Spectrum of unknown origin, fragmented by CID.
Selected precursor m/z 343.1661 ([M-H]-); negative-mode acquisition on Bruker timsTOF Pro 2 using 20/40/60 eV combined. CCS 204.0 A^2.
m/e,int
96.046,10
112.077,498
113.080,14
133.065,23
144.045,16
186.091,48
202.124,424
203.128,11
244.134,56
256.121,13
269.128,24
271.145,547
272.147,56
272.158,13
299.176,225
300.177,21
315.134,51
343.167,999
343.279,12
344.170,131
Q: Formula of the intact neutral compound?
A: C19H24N2O4
Q: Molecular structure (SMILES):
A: c1cc(C(=O)NC2(C(=O)O)CCC2)ccc1CNC(=O)C1CCCC1
